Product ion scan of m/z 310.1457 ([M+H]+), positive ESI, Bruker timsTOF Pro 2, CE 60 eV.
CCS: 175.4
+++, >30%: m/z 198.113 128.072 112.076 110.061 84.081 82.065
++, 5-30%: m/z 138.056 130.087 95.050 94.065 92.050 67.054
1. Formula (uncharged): C16H20FNO4
2. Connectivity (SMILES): O=C(O)C1CCN(C(=O)CCCOc2ccc(F)cc2)CC1
